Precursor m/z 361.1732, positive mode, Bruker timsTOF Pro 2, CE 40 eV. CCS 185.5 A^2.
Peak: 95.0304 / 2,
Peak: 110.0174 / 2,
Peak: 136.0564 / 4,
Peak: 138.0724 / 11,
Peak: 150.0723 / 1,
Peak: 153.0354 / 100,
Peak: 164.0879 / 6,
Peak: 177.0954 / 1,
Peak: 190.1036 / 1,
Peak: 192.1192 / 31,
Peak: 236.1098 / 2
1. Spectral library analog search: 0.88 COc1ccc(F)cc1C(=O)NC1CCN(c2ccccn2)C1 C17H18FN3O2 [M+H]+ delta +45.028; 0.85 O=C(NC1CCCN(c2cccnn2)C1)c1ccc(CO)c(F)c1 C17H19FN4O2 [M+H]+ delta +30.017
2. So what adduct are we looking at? [M+H]+
3. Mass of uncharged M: 360.1649
4. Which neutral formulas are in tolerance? C20H22F2N2O2 (+2.7 ppm), C12H21FN8O4 (-2.9 ppm), C11H26ClFN6O4 (-8.0 ppm), C13H27F3N4S2 (+8.3 ppm); 69 CHNOPSFCl formulas within 10 ppm
5. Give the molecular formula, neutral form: C20H22F2N2O2
6. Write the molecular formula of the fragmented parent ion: C20H23F2N2O2+
7. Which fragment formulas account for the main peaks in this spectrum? 153.0354 C8H6FO2+
8. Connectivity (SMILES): COc1ccc(C(=O)NC2CCN(c3cc(C)ccc3F)CC2)c(F)c1
